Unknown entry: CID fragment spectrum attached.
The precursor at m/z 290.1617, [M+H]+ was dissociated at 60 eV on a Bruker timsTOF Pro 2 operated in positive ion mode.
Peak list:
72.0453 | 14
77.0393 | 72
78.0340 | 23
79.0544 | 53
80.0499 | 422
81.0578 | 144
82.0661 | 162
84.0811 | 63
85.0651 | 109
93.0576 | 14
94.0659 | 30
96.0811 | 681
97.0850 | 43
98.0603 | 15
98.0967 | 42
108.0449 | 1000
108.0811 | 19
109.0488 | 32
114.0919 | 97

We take [M+H]+, so the intact neutral weighs 290.1617 - 1.0073 = 289.1544 Da.
The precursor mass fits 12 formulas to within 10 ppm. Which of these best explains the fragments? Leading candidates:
C14H19N5O2 +1.9 ppm, 98%
C11H20FN5O3 -2.1 ppm, 99%
C12H24N3O3P -3.8 ppm, 99%
Peak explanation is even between C14H19N5O2 and C11H20FN5O3. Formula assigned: C14H19N5O2 (+1.9 ppm, RDBE 8).
Explained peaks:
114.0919 C6H12NO+, loss of C8H8N4O
108.0449 C6H6NO+, loss of C8H14N4O
96.0811 C6H10N+, loss of C8H10N4O2
85.0651 C5H9O+, loss of C9H11N5O
84.0811 C5H10N+, loss of C9H10N4O2; tetrahydropyridinium (piperidine type)
82.0661 C5H8N+, loss of C9H12N4O2
81.0578 C5H7N+, loss of C9H13N4O2
80.0499 C5H6N+, loss of C9H14N4O2
79.0544 C6H7+, loss of C8H13N5O2
Likely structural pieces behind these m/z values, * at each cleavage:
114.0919 *CC1(O)CCCN(*)C1
108.0449 *C(=O)c1[nH]ccc1C
82.0661 *c1[nH]ccc1C
81.0578 *c1[nH]ccc1C
Assigned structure Cc1cc[nH]c1C(=O)N1CCCC(O)(Cn2ccnn2)C1; molecular formula C14H19N5O2.
